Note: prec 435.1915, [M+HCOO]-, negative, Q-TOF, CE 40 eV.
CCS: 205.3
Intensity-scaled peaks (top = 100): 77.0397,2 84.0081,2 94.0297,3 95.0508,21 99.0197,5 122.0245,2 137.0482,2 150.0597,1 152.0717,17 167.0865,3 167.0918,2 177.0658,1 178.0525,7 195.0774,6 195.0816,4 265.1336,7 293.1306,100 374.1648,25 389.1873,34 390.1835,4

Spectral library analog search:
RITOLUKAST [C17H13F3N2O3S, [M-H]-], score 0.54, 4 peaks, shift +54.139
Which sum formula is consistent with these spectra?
C24H26N2O3
Annotated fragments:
389.1873 C24H25N2O3-, 374.1648 C23H22N2O3-, 293.1306 C18H17N2O2-, 152.0717 C8H10NO2-, 95.0508 C6H7O-
Substructure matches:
amide; benzene ring; furan
Enter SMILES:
Cc1cc(C(=O)NCC(=O)NCCC(c2ccccc2)c2ccccc2)c(C)o1
Name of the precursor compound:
2-[(2,5-dimethylfuran-3-yl)formamido]-N-(3,3-diphenylpropyl)acetamide
